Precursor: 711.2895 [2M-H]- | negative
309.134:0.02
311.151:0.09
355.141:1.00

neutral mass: 356.1485
formula: C18H20N4O4
fragments: 355.141 C18H19N4O4-, 311.151 C17H19N4O2-
smiles: Cn1cncc1C(=O)Nc1cccc(C(=O)N2CCCCC2C(=O)O)c1
name: 1-[3-(1-methyl-1H-imidazole-5-amido)benzoyl]piperidine-2-carboxylic acid
instrument: Bruker timsTOF Pro 2
collision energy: 40 eV
ccs: 246.1
